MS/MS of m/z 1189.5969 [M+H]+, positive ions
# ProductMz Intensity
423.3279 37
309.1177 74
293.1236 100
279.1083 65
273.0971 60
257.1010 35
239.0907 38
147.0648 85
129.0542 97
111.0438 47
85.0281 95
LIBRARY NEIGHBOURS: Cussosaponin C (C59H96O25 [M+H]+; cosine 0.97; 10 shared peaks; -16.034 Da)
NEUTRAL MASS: 1188.5928
FORMULA: C58H92O25
FRAGMENTS: 309.1177 C12H21O9+; 293.1236 C12H21O8+; 273.0971 C12H17O7+; 147.0648 C6H11O4+; 129.0542 C6H9O3+; 111.0438 C6H7O2+; 85.0281 C4H5O2+
CLASS: Lipids and lipid-like molecules / Prenol lipids
NP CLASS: Terpenoids / Triterpenoids / Oleanane triterpenoids
GROUPS: ester, alcohol, glycoside
SMILES: C=C1CCC2(C(=O)OC3OC(COC4OC(CO)C(OC5OC(C)C(O)C(O)C5O)C(O)C4O)C(O)C(O)C3O)CCC3(C)C(=CCC4C5(C)CCC(OC6OCC(O)C(O)C6OC6OC(C)C(O)C(O)C6O)C(C)(C)C5CCC43C)C2C1
NAME: ciwujianoside B
REPORTED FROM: Eleutherococcus senticosus
INSTRUMENT: Orbitrap ID-X
COLLISION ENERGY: NCE 20%
